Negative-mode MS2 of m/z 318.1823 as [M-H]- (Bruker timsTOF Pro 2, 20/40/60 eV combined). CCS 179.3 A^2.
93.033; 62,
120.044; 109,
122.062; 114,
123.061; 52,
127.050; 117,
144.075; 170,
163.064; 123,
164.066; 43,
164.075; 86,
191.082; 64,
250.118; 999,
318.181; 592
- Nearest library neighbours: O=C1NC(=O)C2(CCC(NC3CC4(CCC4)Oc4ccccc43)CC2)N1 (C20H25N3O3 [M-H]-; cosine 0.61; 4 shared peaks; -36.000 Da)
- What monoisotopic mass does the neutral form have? 319.1896
- Candidate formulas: C17H25N3O3 (0.0 ppm), C12H26ClN7O (+2.6 ppm), C16H30ClNO3 (-5.8 ppm), C15H24F3N3O (+7.6 ppm); 16 CHNOPSFCl formulas within 10 ppm
- Molecular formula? C17H25N3O3
- Report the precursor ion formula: C17H24N3O3-
- How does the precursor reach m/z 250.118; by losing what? C5H8
- How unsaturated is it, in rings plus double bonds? 7
- Structural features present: amide, tertiary amine, benzene ring
- Structure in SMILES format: CN(CC(N)=O)CC(=O)NCc1ccccc1OC1CCCC1
